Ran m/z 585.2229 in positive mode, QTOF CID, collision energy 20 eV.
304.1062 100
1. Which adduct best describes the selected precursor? [2M+Na]+
2. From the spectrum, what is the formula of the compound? C16H15N3O2
